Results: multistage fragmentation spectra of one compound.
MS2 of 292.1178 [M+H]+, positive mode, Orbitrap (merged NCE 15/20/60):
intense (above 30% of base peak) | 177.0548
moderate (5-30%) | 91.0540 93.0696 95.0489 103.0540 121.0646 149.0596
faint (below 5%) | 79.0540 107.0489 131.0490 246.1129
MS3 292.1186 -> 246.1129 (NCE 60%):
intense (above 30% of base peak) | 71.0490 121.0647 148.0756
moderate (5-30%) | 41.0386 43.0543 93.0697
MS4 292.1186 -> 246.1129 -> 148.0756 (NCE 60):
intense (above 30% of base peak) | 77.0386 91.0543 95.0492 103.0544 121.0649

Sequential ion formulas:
C15H18NO5+ -(CH2O2)-> C14H16NO3+ -(C5H6O2)-> C9H10NO+
FORMULA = C15H17NO5
SMILES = O=C(NC(C(=O)O)c1ccc2c(c1)CCO2)C1CCCO1
NAME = 2-(2,3-dihydro-1-benzofuran-5-yl)-2-{[(2S)-oxolan-2-yl]formamido}acetic acid
